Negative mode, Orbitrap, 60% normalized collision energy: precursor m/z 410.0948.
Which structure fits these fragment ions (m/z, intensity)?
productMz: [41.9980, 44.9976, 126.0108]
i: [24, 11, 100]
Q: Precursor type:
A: [M+HCOO]-
Q: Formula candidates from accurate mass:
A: C17H20ClN3O2S (+0.3 ppm), C13H23Cl2F2NO4 (-1.7 ppm), C12H21Cl2N7S (+2.7 ppm), C20H13F2N3O2 (-2.7 ppm), C9H18F3N5O5S (-4.0 ppm); 58 CHNOPSFCl formulas within 5 ppm
Q: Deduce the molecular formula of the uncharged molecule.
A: C17H20ClN3O2S
Q: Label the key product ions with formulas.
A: 41.9980 CNO-
Q: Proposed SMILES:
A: O=C(NCC(c1cccs1)N1CCOCC1)Nc1cccc(Cl)c1
